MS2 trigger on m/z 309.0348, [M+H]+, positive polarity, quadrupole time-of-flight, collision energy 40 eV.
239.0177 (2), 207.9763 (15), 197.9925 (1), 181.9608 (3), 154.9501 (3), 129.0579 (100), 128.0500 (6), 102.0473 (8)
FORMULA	C12H13BrN4O
PRECURSOR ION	C12H14BrN4O+
SMILES	C(c1cn(-c2ccc(Br)cc2)nn1)N(C)C(C)=O
